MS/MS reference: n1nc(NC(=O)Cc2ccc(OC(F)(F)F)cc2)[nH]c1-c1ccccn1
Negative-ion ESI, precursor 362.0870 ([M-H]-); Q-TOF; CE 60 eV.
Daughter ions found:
84.9915 67
104.0265 3
132.0216 50
135.0240 4
160.0633 100
186.0427 81
201.0168 9
CCS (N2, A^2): 187.6
